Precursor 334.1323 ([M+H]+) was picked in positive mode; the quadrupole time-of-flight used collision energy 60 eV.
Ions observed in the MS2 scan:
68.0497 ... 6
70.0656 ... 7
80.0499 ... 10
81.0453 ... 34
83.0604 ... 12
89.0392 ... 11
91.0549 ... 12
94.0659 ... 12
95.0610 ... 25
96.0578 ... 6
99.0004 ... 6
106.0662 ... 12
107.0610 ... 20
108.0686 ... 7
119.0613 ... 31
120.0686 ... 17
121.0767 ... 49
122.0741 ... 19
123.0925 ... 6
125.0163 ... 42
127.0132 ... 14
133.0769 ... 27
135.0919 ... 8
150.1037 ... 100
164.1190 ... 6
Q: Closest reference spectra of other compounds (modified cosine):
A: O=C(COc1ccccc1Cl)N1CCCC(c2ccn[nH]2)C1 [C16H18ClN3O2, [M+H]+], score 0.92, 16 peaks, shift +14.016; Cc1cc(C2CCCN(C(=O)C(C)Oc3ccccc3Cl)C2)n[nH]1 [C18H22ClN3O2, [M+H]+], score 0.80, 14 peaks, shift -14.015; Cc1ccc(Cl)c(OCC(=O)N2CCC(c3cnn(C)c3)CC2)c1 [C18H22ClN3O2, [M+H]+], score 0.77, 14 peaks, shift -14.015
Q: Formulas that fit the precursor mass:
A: C17H20ClN3O2 (+1.9 ppm), C23H15N3 (-4.7 ppm), C11H22ClF2N3O4 (-5.0 ppm), C12H20ClF4N3O (+5.8 ppm), C11H25Cl2N3O4 (+8.4 ppm); 59 CHNOPSFCl formulas within 10 ppm
Q: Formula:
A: C17H20ClN3O2
Q: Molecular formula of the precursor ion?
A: C17H21ClN3O2+
Q: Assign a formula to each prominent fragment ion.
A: 133.0769 C8H9N2+; 125.0163 C7H6Cl+; 121.0767 C7H9N2+; 95.0610 C5H7N2+; 81.0453 C4H5N2+
Q: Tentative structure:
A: Cc1c(Cl)cccc1OCC(=O)N1CCCC(c2ccn[nH]2)C1
